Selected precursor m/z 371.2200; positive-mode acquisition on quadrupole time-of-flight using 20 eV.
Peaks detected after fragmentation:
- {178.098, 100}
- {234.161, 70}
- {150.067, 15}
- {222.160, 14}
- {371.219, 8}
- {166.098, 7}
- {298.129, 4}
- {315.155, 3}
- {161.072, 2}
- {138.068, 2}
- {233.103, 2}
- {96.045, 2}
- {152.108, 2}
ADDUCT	[M+H]+
PRECURSOR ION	C19H27N6O2+
FORMULA	C19H26N6O2
RDBE	10
SMILES	Cc1cnc(C(=O)NCC2CC(=O)N(C(C)(C)C)C2c2cnn(C)c2)cn1
